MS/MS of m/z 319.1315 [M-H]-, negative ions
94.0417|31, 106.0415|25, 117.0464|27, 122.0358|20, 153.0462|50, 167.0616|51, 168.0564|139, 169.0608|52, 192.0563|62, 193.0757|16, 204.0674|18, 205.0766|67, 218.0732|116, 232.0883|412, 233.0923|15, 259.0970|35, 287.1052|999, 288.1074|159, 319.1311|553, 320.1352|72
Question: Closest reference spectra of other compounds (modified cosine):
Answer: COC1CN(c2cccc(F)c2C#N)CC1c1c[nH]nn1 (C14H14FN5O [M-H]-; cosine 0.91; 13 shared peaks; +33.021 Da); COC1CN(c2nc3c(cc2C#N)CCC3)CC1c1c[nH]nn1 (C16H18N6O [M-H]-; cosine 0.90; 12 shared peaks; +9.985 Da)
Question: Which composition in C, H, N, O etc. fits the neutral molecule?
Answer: C17H16N6O
Question: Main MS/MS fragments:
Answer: 287.1052 C16H11N6-, 232.0883 C15H10N3-, 218.0732 C14H8N3-, 205.0766 C14H9N2-, 192.0563 C12H6N3-, 168.0564 C10H6N3-, 167.0616 C11H7N2-, 153.0462 C10H5N2-
Question: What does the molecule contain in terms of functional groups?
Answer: methoxy; nitrile; benzene ring; pyridine; pyrrolidine
Question: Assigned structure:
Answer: n1cc(C#N)c(N2CC(OC)C(c3c[nH]nn3)C2)c2ccccc12
Question: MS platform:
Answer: Bruker timsTOF Pro 2
Question: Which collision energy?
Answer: stepped 20/40/60 eV
Question: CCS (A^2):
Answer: 185.9
